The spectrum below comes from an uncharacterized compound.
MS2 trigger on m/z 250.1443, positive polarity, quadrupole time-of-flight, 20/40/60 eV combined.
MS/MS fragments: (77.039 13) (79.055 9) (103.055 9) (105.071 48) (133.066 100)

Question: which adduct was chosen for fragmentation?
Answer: [M+H]+
Question: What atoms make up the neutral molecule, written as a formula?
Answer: C14H19NO3
Question: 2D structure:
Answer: N(CC(C)CC(=O)O)C(=O)c1c(C)cccc1C
